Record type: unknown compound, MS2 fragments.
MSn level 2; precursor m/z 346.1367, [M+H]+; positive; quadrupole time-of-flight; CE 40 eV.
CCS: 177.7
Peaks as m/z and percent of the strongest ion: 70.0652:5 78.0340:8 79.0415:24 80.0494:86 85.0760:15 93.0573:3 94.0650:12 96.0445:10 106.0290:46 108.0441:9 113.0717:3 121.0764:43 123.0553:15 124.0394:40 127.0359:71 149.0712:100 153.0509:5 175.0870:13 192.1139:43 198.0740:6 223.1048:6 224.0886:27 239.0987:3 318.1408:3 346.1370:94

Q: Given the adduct [M+H]+, what is the neutral mass? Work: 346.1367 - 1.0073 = 345.1294 Da.
Within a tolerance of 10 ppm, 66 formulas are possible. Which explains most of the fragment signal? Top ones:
C13H23N5O2S2 +0.3 ppm, 100%
C13H15N9O3 -1.0 ppm, 100%
C18H17F2N3O2 +1.6 ppm, 100%
C15H18F3N3O3 -1.7 ppm, 100%
C12H19N5O7 +2.8 ppm, 100%
Spectrum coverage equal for C18H17F2N3O2 and C13H15N9O3. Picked C18H17F2N3O2, +1.6 ppm, RDBE 11.
Annotated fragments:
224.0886 C12H12F2NO+, loss of C6H6N2O
149.0712 C8H9N2O+, loss of C10H9F2NO
127.0359 C7H5F2+, loss of C11H13N3O2
124.0394 C6H6NO2+, loss of C12H12F2N2
121.0764 C7H9N2+, loss of C11H9F2NO2
106.0290 C6H4NO+, loss of C12H14F2N2O
85.0760 C4H9N2+, loss of C14H9F2NO2
80.0494 C5H6N+, loss of C13H12F2N2O2
79.0415 C5H5N+, loss of C13H13F2N2O2
Fragment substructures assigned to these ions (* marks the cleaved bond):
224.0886 *CCN(CC*)C(=O)Cc1ccc(F)cc1F
127.0359 *Cc1ccc(F)cc1F
106.0290 *C(=O)c1ccncc1
85.0760 *N1CCN(*)CC1
What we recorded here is 2-(2,4-difluorophenyl)-1-[4-(pyridine-4-carbonyl)piperazin-1-yl]ethan-1-one, with formula C18H17F2N3O2 and SMILES C(C(=O)N1CCN(C(=O)c2ccncc2)CC1)c1ccc(F)cc1F.
